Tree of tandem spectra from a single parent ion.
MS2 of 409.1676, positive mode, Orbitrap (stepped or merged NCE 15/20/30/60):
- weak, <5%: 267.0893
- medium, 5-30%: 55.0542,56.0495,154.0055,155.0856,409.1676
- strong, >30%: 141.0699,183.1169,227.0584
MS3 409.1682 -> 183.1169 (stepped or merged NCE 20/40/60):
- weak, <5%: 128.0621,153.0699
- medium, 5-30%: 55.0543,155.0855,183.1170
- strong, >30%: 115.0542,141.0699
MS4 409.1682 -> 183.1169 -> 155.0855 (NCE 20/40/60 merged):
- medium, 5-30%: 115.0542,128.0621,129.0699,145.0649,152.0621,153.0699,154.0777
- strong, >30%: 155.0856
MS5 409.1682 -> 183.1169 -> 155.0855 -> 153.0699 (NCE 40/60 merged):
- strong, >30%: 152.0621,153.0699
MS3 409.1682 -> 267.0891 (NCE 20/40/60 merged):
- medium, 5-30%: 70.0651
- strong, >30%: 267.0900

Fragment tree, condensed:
C24H26ClN2O2+ -(C10H11ClN2O2)-> C14H15+ -(C2H4)-> C12H11+ -(H2)-> C12H9+
C24H26ClN2O2+ -(C11H10)-> C13H16ClN2O2+
The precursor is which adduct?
[M+H]+
Give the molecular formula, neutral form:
C24H25ClN2O2
Predicted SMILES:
CC(C)(Cc1ccc2ccccc2c1)NCC(O)COc1cccc(Cl)c1C#N
